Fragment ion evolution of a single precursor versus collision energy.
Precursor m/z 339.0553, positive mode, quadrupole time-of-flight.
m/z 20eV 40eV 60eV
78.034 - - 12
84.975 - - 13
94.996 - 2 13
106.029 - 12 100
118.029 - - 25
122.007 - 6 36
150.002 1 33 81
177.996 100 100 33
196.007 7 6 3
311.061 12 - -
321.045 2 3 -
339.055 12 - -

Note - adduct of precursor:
[M+H]+
What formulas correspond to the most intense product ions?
311.061 C15H11N4O2S+, 177.996 C8H4NO2S+, 150.002 C7H4NOS+, 122.007 C6H4NS+, 118.029 C7H4NO+
Q: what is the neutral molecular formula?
C16H10N4O3S
Translate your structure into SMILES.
O=C(Nc1cccc(-c2nnco2)c1)c1csc(-c2ccoc2)n1
